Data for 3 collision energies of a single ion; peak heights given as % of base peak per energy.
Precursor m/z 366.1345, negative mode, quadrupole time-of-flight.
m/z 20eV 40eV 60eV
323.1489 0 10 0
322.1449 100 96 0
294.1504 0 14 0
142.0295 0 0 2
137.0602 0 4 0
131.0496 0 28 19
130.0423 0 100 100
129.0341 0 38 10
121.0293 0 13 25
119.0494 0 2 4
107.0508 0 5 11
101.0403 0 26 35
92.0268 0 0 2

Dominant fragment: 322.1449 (C20H20NO3-) at low energy, 130.0423 (C9H6O-) at high energy.
Question: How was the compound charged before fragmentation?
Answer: [M-H]-
Question: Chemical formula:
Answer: C21H21NO5
Question: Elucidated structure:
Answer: COc1cccc(C2CN(Cc3ccc4oc(C(=O)O)cc4c3)CCO2)c1
